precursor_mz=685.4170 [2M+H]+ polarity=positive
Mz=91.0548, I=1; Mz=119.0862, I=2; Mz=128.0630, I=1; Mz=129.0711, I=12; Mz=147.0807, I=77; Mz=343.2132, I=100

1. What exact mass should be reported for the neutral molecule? 342.2056
2. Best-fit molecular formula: C19H26N4O2
3. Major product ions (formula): 343.2132 C19H27N4O2+; 147.0807 C10H11O+; 129.0711 C10H9+
4. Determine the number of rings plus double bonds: 9
5. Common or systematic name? 4-ethyl-3-[1-(2-propylbenzoyl)piperidin-4-yl]-4,5-dihydro-1H-1,2,4-triazol-5-one
6. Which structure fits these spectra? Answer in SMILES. CCCc1ccccc1C(=O)N1CCC(c2n[nH]c(=O)n2CC)CC1
7. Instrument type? Bruker timsTOF Pro 2
8. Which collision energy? 20/40/60 eV combined
9. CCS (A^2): 279.7
